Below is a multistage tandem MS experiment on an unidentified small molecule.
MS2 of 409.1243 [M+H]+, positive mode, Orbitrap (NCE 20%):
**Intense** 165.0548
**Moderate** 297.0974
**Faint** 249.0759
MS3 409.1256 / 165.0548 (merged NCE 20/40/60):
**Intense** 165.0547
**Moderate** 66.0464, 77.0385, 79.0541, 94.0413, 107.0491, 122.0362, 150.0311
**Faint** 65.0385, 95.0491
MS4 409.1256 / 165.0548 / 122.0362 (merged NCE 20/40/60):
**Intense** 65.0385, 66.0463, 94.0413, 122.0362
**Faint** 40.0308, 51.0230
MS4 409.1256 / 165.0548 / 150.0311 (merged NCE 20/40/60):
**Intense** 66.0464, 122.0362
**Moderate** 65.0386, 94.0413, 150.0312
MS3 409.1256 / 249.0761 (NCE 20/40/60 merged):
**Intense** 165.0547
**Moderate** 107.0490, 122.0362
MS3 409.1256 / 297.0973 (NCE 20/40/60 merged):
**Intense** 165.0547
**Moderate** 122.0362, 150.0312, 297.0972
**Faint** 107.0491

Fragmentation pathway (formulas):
C18H21N2O9+, minus C9H12N2O6 gives C9H9O3+, minus C2H3O gives C7H6O2+
C18H21N2O9+, minus C9H12N2O6 gives C9H9O3+, minus CH3 gives C8H6O3+
C18H21N2O9+, minus C5H8N2O4 gives C13H13O5+
C18H21N2O9+, minus C4H4N2O2 gives C14H17O7+
{"formula": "C18H20N2O9", "smiles": "COc1cc(O)cc(C)c1C(=O)OC1C(O)C(CO)OC1n1ccc(=O)[nH]c1=O", "name": "Kipukasin H", "reported_from": "Aspergillus versicolor"}
